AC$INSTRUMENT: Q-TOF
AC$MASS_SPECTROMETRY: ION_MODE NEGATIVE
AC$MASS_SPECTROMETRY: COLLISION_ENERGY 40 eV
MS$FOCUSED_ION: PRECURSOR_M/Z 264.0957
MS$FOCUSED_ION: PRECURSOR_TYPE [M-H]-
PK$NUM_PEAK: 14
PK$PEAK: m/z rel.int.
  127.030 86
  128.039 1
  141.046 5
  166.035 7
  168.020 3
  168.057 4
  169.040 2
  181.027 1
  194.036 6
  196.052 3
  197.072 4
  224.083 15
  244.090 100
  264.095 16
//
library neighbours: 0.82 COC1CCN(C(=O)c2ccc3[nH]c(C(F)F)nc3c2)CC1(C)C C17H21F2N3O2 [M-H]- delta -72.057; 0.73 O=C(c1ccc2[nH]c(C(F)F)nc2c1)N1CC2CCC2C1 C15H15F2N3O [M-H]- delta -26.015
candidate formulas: C8H19N5OS2 (-0.5 ppm), C13H13F2N3O (+1.2 ppm), C9H20N3O2PS (+6.0 ppm); 16 CHNOPSFCl formulas within 10 ppm
formula: C13H13F2N3O
fragments: 244.090 C13H11FN3O-, 224.083 C13H10N3O-, 127.030 C8H3N2-
name: 2-(difluoromethyl)-5-(pyrrolidine-1-carbonyl)-1H-1,3-benzodiazole
smiles: O=C(c1ccc2[nH]c(C(F)F)nc2c1)N1CCCC1
